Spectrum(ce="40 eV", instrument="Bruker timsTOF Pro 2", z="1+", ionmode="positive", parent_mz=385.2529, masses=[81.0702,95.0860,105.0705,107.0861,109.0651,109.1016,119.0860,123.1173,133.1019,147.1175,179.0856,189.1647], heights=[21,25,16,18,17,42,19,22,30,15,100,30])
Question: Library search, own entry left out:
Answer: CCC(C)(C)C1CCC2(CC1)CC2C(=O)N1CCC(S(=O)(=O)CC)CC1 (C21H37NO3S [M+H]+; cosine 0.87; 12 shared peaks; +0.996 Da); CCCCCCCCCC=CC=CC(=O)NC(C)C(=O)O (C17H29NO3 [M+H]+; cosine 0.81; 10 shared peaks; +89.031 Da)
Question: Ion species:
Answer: [M+H]+
Question: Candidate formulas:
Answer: C17H37FN2O4S (-0.5 ppm), C20H36N2O3S (+2.5 ppm), C20H39ClF2S (+7.1 ppm); 41 CHNOPSFCl formulas within 10 ppm
Question: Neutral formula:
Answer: C20H36N2O3S
Question: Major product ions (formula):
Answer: 189.1647 C14H21+, 123.1173 C9H15+, 109.1016 C8H13+, 95.0860 C7H11+, 81.0702 C6H9+
Question: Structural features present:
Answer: amide, sulfonamide
Question: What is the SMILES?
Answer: CCC(C)(C)C1CCC2(CC1)CC2C(=O)N1CCCN(S(C)(=O)=O)CC1
